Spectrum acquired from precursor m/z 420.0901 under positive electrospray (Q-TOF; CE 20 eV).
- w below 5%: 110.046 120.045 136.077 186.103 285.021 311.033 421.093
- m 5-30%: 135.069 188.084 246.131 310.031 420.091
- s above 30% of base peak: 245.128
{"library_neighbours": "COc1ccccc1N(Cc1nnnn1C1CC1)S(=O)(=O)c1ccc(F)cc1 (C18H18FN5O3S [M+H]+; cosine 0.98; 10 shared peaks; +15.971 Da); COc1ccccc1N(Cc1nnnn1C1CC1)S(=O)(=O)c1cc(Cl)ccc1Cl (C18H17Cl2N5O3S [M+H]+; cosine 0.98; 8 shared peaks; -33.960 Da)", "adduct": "[M+H]+", "formula": "C18H18ClN5O3S", "fragments": "310.031 C14H13ClNO3S+; 136.077 C8H10NO+", "smiles": "C1(n2nnnc2CN(c2ccccc2OC)S(=O)(=O)c2cccc(Cl)c2)CC1"}
